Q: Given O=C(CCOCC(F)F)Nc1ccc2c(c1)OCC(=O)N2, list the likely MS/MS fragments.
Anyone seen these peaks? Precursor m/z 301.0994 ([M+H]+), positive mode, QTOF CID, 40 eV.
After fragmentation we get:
1) 163.051 ... 100
2) 135.056 ... 60
3) 165.066 ... 38
4) 95.031 ... 30
5) 123.056 ... 23
6) 177.066 ... 20
7) 95.061 ... 10
8) 65.020 ... 8
9) 107.061 ... 8
10) 108.045 ... 6
11) 137.071 ... 6
12) 149.072 ... 5
Collision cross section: 167.7
